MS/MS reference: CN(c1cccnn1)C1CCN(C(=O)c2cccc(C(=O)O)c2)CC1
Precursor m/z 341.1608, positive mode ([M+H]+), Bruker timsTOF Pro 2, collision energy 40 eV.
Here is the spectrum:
BIG PEAKS [over 30%]:
149.0238 [C8H5O3+]
MID-SIZE PEAKS [5 to 30%]:
110.0717 [C5H8N3+] 121.0288 [C7H5O2+]
SMALL PEAKS [up to 5%]:
133.0288 [C8H5O2+] 232.0971 [C13H14NO3+]
